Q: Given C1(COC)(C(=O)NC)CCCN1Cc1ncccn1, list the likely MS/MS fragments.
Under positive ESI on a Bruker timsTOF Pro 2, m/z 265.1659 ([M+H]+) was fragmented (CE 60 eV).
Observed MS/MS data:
+++ (> 30 %): 98.0602 [C5H8NO+]. ++ (5–30 %): 70.0653 [C4H8N+] 80.0495 [C5H6N+] 94.0526 [C5H6N2+] 113.0831 118.0535 [C7H6N2+]. + (≤ 5 %): 68.0485 [C4H6N+] 119.0610 [C7H7N2+].
CCS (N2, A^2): 157.9
